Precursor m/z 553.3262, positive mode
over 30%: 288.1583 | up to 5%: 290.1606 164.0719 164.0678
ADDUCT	[2M+Na]+
FORMULA	C15H23NO3
GROUPS	carboxylic acid; amide; pyrrolidine
NAME	7-cycloheptanecarbonyl-7-azabicyclo[2.2.1]heptane-2-carboxylic acid
SMILES	O=C(O)C1CC2CCC1N2C(=O)C1CCCCCC1
INSTRUMENT	Bruker timsTOF Pro 2
COLLISION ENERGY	60 eV
CCS	235.6
